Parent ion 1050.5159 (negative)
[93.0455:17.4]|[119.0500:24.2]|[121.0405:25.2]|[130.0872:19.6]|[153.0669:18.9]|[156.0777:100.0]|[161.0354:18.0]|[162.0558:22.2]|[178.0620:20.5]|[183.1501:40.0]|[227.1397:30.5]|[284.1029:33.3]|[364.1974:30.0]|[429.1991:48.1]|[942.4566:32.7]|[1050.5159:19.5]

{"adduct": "[M-H]-", "neutral_mass": "1051.5240", "formula": "C52H69N13O11", "fragments": "942.4566 C45H60N13O10-; 284.1029 C15H14N3O3-; 227.1397 C11H19N2O3-; 183.1501 C10H19N2O-; 130.0872 C6H12NO2-; 121.0405 C6H5N2O-; 119.0500 C8H7O-; 93.0455 C5H5N2-", "class": "Carboxylic acids and derivatives / Amino acids, peptides, and analogues", "smiles": "CCC(C)C(NC(=O)C1CCCN1C(=O)C(Cc1cnc[nH]1)NC(=O)C(CCCCNC(=O)C(CCCN=C(N)N)NC(=O)OCc1ccccc1)NC(=O)C(Cc1ccc(O)cc1)NC(=O)c1cccnc1)C(=O)O", "instrument": "Orbitrap ID-X, MSn scans merged into one pseudo-MS2", "collision_energy": "NCE 20/30/40/60 merged"}
